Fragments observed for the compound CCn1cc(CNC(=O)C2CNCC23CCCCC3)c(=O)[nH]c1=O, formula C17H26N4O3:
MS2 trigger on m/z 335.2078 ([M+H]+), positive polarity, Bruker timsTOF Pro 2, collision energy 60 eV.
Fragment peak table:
91.0548:24[C7H7+] 93.0704:24[C7H9+] 95.0860:100[C7H11+] 109.1017:36[C8H13+] 110.0603:73[C6H8NO+] 138.1283:64[C9H16N+] 153.0662:31[C7H9N2O2+] 166.1232:34[C10H16NO+]
CCS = 184.7
